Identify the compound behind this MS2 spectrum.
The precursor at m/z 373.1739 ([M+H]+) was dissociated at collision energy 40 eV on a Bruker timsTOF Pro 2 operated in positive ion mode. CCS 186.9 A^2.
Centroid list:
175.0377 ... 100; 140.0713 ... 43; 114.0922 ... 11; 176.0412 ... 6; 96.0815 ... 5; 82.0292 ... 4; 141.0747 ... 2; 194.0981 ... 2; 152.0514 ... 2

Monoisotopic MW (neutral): 372.1661. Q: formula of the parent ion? C18H24F3N2O3+. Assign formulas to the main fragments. 175.0377 C8H6F3O+; 114.0922 C6H12NO+; 96.0815 C6H10N+; 82.0292 C4H4NO+. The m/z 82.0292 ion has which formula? C4H4NO+. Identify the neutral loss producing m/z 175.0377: C10H18N2O2. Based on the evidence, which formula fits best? C18H23F3N2O3. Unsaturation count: 7. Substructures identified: urea, benzene ring, morpholine, trifluoromethyl. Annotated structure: CC(C)Oc1ccc(CNC(=O)N2CC3CCC(C2)O3)c(C(F)(F)F)c1. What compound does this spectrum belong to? N-{[4-(propan-2-yloxy)-2-(trifluoromethyl)phenyl]methyl}-8-oxa-3-azabicyclo[3.2.1]octane-3-carboxamide.
